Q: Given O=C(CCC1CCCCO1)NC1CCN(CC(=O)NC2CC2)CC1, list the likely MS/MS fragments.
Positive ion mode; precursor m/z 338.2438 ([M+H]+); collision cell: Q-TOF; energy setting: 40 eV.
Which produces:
ms2:
  - [70.0653, 318]
  - [79.0542, 94]
  - [81.0698, 546]
  - [84.0808, 115]
  - [85.0284, 232]
  - [95.0857, 535]
  - [96.0810, 737]
  - [97.0650, 373]
  - [99.0806, 83]
  - [113.1075, 319]
  - [123.0809, 637]
  - [127.0873, 74]
  - [141.0915, 999]
  - [181.1341, 351]
  - [198.1604, 115]
  - [210.1494, 210]
  - [224.1654, 75]
  - [253.1915, 303]
  - [338.2432, 58]
CCS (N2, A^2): 188.5
